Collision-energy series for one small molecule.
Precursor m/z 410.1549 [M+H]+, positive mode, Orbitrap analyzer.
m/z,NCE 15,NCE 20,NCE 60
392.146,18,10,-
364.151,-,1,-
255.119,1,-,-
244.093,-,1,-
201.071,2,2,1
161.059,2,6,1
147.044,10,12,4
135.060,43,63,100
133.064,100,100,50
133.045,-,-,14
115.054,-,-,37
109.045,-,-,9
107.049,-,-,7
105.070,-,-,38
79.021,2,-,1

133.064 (C9H9O+) rules the low-energy spectrum, and 135.060 (C9H8F+) rules the high-energy one.
fragments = 392.146 C24H20F2NO2+, 147.044 C9H7O2+, 135.060 C9H8F+, 133.064 C9H9O+, 133.045 C9H6F+, 115.054 C9H7+, 105.070 C8H9+
formula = C24H21F2NO3
class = Lactams / Beta lactams
smiles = O=C1C(CCC(O)c2ccc(F)cc2)C(c2ccc(O)cc2)N1c1ccc(F)cc1
name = Ezetimibe
